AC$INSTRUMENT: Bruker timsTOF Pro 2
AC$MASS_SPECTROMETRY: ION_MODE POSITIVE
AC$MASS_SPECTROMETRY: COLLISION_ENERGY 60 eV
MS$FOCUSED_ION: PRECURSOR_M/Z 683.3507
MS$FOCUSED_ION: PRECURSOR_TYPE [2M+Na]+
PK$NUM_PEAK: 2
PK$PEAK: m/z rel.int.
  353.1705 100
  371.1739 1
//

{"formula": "C16H22N6O2"}
